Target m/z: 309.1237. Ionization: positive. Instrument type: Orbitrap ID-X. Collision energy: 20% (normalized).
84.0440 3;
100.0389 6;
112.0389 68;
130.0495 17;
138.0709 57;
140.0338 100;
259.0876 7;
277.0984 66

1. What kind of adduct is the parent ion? [M+H]+
2. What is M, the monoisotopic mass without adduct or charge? 308.1172
3. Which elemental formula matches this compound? C15H17FN2O4
4. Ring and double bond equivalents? 8
5. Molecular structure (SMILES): COC(CNC(=O)CN1C(=O)CCC1=O)c1cccc(F)c1
